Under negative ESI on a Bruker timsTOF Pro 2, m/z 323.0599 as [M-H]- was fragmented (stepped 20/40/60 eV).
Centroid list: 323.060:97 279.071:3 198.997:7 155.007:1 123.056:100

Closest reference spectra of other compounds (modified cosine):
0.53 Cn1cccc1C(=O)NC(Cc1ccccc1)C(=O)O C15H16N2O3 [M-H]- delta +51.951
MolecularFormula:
C15H14ClFN2O3
Q: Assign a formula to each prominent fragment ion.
198.997 C9H5ClFO2-; 123.056 C6H7N2O-
Structure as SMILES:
Cn1cccc1C(=O)NC(CC(=O)O)c1ccc(Cl)c(F)c1
